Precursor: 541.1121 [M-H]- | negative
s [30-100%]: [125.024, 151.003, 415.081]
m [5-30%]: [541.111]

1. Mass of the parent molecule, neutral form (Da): 542.1213
2. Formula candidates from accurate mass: C25H22ClF2N6O2P (-0.9 ppm), C25H29Cl2FN2O4S (-2.8 ppm), C30H22O10 (-3.5 ppm), C16H32Cl2N4O10S (-4.1 ppm), C18H32Cl2O14 (+4.5 ppm); 353 CHNOPSFCl formulas within 5 ppm
3. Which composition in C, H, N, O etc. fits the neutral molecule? C30H22O10
4. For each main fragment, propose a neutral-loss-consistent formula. 415.081 C24H15O7-, 151.003 C7H3O4-, 125.024 C6H5O3-
5. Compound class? Flavonoids / Biflavonoids and polyflavonoids
6. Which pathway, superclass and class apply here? Shikimates and Phenylpropanoids > Flavonoids
7. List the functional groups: ketone, phenol, benzene ring
8. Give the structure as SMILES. O=C1CC(c2ccc(O)cc2)Oc2c1c(O)cc(O)c2C1C(=O)c2c(O)cc(O)cc2OC1c1ccc(O)cc1
9. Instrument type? Orbitrap ID-X
10. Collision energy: 20% (normalized)
